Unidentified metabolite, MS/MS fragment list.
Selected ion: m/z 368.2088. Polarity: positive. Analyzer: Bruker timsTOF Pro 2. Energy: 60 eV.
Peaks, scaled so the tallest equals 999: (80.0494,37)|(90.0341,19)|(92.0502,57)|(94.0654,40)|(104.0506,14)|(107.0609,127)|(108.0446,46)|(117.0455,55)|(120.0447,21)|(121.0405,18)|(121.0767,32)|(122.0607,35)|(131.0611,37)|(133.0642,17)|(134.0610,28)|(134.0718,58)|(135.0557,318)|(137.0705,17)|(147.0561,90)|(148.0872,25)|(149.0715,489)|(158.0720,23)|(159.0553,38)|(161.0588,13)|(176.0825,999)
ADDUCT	[M+H]+
FRAGMENTS	176.0825 C9H10N3O+; 149.0715 C8H9N2O+; 147.0561 C8H7N2O+; 134.0718 C7H8N3+; 117.0455 C7H5N2+; 108.0446 C6H6NO+; 94.0654 C6H8N+; 92.0502 C6H6N+
FORMULA	C20H25N5O2
SMILES	Cc1c(C)oc2nc(CN3CCC(Oc4ncccc4C)CC3)nc(N)c12
